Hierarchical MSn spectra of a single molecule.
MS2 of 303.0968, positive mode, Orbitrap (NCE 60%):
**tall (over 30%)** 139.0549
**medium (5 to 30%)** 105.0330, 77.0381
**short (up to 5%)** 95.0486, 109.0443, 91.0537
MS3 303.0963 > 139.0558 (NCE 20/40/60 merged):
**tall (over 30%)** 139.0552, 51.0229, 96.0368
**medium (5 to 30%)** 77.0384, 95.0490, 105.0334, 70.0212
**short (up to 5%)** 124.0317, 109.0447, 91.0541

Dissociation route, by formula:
C16H16FN2OS+ -(C8H8N2S)-> C8H8FO+
Adduct	[M+H]+
Formula	C16H15FN2OS
Smiles	COc1ccc(CSc2nc3ccccc3n2C)cc1F
